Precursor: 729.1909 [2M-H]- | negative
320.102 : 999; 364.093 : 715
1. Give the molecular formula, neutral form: C17H14F3N3O3
2. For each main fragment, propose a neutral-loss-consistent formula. 320.102 C16H13F3N3O-
3. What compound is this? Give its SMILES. O=C(O)c1cnc(C(=O)N2CCC(c3cccc(C(F)(F)F)c3)C2)cn1
4. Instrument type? Bruker timsTOF Pro 2
5. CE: 40 eV
6. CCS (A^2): 260.4
